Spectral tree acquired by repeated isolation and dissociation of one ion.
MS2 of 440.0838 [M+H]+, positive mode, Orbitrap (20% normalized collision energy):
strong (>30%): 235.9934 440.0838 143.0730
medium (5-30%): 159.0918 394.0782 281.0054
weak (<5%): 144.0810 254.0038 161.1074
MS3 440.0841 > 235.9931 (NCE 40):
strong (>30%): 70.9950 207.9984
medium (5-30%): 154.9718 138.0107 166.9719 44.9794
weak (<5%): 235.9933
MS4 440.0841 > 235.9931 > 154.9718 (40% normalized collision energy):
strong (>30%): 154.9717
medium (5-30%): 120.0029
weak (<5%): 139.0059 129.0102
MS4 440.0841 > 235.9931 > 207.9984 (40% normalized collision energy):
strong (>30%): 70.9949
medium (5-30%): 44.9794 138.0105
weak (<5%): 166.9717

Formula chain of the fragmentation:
C22H19ClN3O3S+ -(C11H12N2O2)-> C11H7ClNOS+ -(CO)-> C10H7ClNS+
FORMULA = C22H18ClN3O3S
CLASS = Carboxylic acids and derivatives / Amino acids, peptides, and analogues
SMILES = Cc1nc(-c2ccccc2Cl)sc1C(=O)NC(Cc1c[nH]c2ccccc12)C(=O)O
